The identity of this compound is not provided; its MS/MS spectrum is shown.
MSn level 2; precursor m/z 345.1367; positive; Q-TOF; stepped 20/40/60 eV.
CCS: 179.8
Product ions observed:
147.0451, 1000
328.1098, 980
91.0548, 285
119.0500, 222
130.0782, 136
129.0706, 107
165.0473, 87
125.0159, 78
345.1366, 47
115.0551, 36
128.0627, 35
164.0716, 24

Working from [M+H]+: M = 345.1367 - 1.0073 = 344.1294 Da.
72 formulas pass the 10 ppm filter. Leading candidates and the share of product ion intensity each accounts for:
C14H18F2N4O4 -0.5 ppm, 100%
C19H21ClN2O2 +0.8 ppm, 100%
C12H21ClN8S -1.2 ppm, 100%
C14H22Cl2N6 +3.3 ppm, 100%
While C19H21ClN2O2 and C14H22Cl2N6 explain an equal share of the peaks, the assignment goes to C19H21ClN2O2 (+0.8 ppm, RDBE 10).
So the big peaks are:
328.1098 C19H19ClNO2+, loss of ammonia (H3N)
165.0473 C10H10Cl+, loss of C9H12N2O2
147.0451 C9H7O2+, loss of C10H15ClN2
130.0782 C10H10+, loss of C9H12ClN2O2
129.0706 C10H9+, loss of C9H13ClN2O2
119.0500 C8H7O+, loss of C11H15ClN2O
91.0548 C7H7+, loss of C12H15ClN2O2; benzyl/tropylium
Structural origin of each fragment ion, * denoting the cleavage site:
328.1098 *C(CO)c1cccc(C(=O)N2CCCC2c2ccc(Cl)cc2)c1
165.0473 *CCCC(*)c1ccc(Cl)cc1
147.0451 *C(=O)c1cccc(C(*)CO)c1
119.0500 *c1cccc(C(*)CO)c1
Correct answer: NC(CO)c1cccc(C(=O)N2CCCC2c2ccc(Cl)cc2)c1 with formula C19H21ClN2O2
